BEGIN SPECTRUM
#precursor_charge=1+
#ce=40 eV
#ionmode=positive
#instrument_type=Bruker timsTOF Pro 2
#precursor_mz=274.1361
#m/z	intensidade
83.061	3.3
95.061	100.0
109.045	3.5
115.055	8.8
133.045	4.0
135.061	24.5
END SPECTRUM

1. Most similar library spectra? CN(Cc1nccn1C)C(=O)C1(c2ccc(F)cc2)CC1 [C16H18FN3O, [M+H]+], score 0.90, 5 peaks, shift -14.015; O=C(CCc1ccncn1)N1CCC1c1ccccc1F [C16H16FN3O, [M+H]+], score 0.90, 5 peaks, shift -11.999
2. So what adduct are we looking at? [M+H]+
3. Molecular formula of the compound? C15H16FN3O
4. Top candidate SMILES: Cn1cc(CNC(=O)C2(c3ccc(F)cc3)CC2)cn1
